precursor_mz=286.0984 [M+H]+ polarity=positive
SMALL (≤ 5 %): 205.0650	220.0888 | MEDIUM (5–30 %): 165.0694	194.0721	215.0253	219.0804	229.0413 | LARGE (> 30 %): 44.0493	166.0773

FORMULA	C17H16ClNO
NAME	Asenapine
SMILES	CN1CC2c3ccccc3Oc3ccc(Cl)cc3C2C1
INSTRUMENT	Orbitrap ID-X
COLLISION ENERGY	NCE 60%
